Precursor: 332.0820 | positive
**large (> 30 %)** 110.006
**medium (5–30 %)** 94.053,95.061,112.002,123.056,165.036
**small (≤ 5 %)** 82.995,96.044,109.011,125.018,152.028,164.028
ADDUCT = [M+H]+
FORMULA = C14H13N5O3S
SMILES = COc1cc(NCc2nc(-c3cccs3)n[nH]2)ccc1[N+](=O)[O-]
INSTRUMENT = Bruker timsTOF Pro 2
COLLISION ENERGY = 60 eV
CCS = 179.3
